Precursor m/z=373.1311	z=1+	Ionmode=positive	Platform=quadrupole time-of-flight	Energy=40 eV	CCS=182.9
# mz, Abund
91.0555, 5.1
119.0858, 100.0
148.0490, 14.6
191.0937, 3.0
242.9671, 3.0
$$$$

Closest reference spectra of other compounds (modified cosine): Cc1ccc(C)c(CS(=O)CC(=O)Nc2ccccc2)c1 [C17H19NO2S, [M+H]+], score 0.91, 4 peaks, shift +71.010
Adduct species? [M+Na]+
Anyone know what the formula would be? C16H22N4O3S
Interpreted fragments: 148.0490 C5H7N3NaO+; 119.0858 C9H11+; 91.0555 C7H7+
Rings/DBs: 8
Top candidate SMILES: c1cc(C)c(CS(=O)(=O)N2CC(OC)C(c3c[nH]nn3)C2)c(C)c1
